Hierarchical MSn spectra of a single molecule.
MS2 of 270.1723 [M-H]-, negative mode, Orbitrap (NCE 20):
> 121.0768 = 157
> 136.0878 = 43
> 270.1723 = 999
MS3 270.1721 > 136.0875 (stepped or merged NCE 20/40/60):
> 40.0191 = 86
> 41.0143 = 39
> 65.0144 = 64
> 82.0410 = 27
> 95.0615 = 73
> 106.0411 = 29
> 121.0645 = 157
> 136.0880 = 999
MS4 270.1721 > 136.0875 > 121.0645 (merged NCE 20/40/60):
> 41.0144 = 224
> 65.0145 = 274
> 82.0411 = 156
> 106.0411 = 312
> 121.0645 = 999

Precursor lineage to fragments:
C15H20N5- -(C8H10N2)-> C7H10N3- -(CH3)-> C6H7N3-
Question: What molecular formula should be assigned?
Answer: C15H21N5
Question: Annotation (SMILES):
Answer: CCc1cc(N2CCC(c3ncc[nH]3)CC2)nc(C)n1
